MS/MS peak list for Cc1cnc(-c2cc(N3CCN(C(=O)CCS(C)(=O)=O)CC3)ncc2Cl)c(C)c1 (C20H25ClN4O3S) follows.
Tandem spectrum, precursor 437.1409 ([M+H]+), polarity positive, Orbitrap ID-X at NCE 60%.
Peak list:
- MAJOR: 260.0952 [C14H15ClN3+]
- MODERATE: 55.0179 [C3H3O+], 73.0284, 98.0601 [C5H8NO+], 234.0795 [C12H13ClN3+], 246.0795 [C13H13ClN3+], 303.1375 [C16H20ClN4+]
- MINOR: 224.1186 [C14H14N3+]
